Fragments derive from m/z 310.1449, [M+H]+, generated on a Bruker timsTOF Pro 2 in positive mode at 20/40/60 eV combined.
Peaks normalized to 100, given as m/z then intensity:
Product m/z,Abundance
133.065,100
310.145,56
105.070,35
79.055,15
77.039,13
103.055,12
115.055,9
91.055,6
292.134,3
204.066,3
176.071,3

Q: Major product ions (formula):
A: 133.065 C9H9O+; 105.070 C8H9+; 79.055 C6H7+
Q: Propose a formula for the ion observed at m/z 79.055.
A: C6H7+
Q: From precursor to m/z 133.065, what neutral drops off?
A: C10H11NO2
Q: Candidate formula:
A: C19H19NO3
Q: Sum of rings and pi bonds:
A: 11
Q: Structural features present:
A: carboxylic acid; amide; benzene ring
Q: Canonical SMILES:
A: CCc1ccccc1C(=O)Nc1ccc(C2CC2C(=O)O)cc1
